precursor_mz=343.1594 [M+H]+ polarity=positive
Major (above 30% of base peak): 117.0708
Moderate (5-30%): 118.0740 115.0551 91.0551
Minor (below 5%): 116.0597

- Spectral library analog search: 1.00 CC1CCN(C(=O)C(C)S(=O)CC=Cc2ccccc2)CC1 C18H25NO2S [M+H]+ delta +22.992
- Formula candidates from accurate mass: C18H22N4OS (+2.0 ppm), C9H21F2N8O2P (+8.2 ppm), C17H21F3N2O2 (-9.9 ppm); 54 CHNOPSFCl formulas within 10 ppm
- What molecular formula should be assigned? C18H22N4OS
- Determine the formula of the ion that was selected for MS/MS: C18H23N4OS+
- Double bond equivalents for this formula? 10
- Which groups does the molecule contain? amide, benzene ring
- Identify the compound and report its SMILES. Cc1nsc(N2CCCN(C(=O)C3(c4ccccc4)CC3)CC2)n1
- Instrument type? Bruker timsTOF Pro 2
- CE: 40 eV
- CCS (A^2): 171.3
